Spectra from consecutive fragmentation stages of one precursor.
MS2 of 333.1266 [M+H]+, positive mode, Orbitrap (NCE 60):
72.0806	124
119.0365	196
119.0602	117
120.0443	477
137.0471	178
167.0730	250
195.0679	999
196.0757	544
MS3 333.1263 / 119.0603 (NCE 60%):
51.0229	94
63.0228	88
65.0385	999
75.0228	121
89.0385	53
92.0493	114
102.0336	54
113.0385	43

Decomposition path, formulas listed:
C17H21N2O3S+, minus C10H14O3S gives C7H7N2+
- What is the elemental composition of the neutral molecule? C17H20N2O3S
- Assigned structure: N(C(=O)c1ccccc1NS(=O)(=O)c1ccccc1)C(C)CC
